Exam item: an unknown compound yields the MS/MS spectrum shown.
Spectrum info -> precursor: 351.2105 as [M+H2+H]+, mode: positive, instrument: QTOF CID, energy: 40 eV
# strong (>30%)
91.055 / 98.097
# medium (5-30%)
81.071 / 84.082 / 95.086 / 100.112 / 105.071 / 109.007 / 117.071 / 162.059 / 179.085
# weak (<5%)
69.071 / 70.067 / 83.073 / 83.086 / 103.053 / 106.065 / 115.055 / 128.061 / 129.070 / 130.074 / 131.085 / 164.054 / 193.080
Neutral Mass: 348.1871
Precursor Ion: C19H31N2O2S+
Diagnostic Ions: 84.082 = tetrahydropyridinium (piperidine type)
Formula: C19H28N2O2S
Rdbe: 7
Smiles: CC1CCCN(S(=O)(=O)N2CC3CCCCC32c2ccccc2)C1
Name: 7-[(3-methylpiperidin-1-yl)sulfonyl]-6-phenyl-7-azabicyclo[4.2.0]octane
